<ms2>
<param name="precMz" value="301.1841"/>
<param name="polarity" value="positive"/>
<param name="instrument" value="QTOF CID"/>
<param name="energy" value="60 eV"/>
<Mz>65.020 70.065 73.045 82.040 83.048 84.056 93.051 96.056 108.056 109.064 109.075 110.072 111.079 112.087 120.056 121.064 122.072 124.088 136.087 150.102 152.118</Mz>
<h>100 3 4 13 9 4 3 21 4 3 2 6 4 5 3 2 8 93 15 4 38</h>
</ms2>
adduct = [M+H]+
neutral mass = 300.1762
precursor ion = C14H23F2N4O+
fragments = 152.118 C8H14N3+, 136.087 C7H10N3+, 112.087 C5H10N3+, 110.072 C5H8N3+, 96.056 C4H6N3+, 84.056 C3H6N3+, 83.048 C5H7O+, 82.040 C3H4N3+
formula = C14H22F2N4O
rdbe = 5
groups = amide, piperidine
smiles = C1CCC(c2nncn2CC)CN1C(=O)C(C)(C)C(F)F
